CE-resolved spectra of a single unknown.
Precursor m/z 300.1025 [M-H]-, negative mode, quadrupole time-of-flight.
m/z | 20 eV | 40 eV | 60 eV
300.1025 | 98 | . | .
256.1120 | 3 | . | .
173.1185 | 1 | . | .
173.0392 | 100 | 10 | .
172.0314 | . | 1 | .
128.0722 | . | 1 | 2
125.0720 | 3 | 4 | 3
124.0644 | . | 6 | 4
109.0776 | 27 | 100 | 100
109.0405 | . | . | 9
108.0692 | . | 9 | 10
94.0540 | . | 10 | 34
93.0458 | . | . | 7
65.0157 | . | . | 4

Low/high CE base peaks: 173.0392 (C6H9N2O2S-) / 109.0776 (C6H9N2-).
1. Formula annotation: C12H19N3O4S
2. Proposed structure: CC(C)c1nc(S(=O)(=O)N2C(C)CCC2C(=O)O)c[nH]1
